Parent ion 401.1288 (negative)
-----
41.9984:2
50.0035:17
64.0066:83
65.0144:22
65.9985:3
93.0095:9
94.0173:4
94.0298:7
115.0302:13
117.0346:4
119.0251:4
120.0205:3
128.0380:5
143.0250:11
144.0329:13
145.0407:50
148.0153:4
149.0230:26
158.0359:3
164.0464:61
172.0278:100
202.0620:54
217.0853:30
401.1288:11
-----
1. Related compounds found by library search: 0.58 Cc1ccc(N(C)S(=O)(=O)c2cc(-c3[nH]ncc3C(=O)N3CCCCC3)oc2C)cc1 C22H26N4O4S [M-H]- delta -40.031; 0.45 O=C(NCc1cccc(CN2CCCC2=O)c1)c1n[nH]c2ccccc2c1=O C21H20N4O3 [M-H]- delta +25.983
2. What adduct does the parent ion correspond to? [M-H]-
3. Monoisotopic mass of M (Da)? 402.1362
4. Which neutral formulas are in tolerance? C19H22N4O4S (-0.2 ppm), C12H24F6N4S2 (+3.5 ppm), C23H14N8 (+4.8 ppm); 80 CHNOPSFCl formulas within 5 ppm
5. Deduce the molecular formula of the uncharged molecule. C19H22N4O4S
6. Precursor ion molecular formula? C19H21N4O4S-
7. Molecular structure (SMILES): CCN(c1ccccc1)S(=O)(=O)c1cc(-c2[nH]ncc2C(=O)N(C)C)oc1C
8. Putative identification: 5-{4-[ETHYL(PHENYL)SULFAMOYL]-5-METHYLFURAN-2-YL}-N,N-DIMETHYL-1H-PYRAZOLE-4-CARBOXAMIDE
9. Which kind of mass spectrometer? Orbitrap ID-X, MSn scans merged into one pseudo-MS2
10. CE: merged NCE 20/40/45/60
